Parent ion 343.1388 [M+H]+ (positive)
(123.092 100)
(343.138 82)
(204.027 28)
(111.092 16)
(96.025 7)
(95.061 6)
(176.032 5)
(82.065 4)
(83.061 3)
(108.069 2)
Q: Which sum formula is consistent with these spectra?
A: C15H17F3N4O2
Q: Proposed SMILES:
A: CCc1nn(C)cc1CNC(=O)c1cccnc1OCC(F)(F)F
Q: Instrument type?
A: Bruker timsTOF Pro 2
Q: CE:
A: 20/40/60 eV combined
Q: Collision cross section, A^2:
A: 176.6
